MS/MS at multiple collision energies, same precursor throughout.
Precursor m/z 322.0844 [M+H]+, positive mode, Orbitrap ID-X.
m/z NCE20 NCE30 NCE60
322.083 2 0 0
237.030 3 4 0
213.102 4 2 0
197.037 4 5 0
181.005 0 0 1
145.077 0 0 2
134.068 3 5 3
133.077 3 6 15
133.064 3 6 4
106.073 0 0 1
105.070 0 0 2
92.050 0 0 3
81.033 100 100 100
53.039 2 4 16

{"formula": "C14H15N3O4S", "smiles": "C(C(=O)NCc1ccco1)N1c2ccccc2N(C)S1(=O)=O"}
